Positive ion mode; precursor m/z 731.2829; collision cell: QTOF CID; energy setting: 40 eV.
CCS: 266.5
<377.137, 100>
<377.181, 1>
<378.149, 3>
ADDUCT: [2M+Na]+
FORMULA: C22H18N4O
FRAGMENTS: 377.137 C22H18N4NaO+
